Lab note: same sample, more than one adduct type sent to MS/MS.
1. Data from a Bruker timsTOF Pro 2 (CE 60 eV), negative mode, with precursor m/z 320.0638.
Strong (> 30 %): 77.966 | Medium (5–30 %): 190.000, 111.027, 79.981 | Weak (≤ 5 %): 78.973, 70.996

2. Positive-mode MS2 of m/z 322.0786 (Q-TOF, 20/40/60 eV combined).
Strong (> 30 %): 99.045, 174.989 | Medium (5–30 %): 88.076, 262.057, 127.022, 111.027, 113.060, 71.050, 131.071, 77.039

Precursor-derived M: 321.0711 from 320.0638 as [M-H]-, 321.0713 from 322.0786 as [M+H]+.
1. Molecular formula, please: C12H19NO5S2
2. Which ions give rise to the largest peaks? from the [M+H]+ precursor, 262.057 C10H16NO3S2+, 174.989 C6H7O2S2+, 111.027 C6H7S+, 99.045 C5H7O2+, 88.076 C4H10NO+
3. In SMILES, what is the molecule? COCC(C)(CC(=O)O)NS(=O)(=O)c1sc(C)cc1C
